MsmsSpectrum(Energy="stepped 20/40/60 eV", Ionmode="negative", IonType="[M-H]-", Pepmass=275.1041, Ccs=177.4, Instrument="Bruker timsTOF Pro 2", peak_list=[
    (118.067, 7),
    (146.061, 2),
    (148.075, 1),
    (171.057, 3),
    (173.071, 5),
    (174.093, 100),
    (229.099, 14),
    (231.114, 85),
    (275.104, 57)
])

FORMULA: C14H16N2O4
SMILES: CCC(=O)N1CCc2cc(C(=O)NCC(=O)O)ccc21
NAME: 2-[(1-propanoyl-2,3-dihydro-1H-indol-5-yl)formamido]acetic acid
